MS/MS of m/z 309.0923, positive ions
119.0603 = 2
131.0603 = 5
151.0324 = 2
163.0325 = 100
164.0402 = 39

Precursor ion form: [M+H]+. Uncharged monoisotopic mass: 308.0844. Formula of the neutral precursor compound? C15H12N6S. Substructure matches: thioether, benzene ring, imidazole. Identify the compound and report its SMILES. c1ccc(-n2nnnc2SCc2nc3ccccc3[nH]2)cc1. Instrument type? Orbitrap ID-X. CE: 20% (normalized).
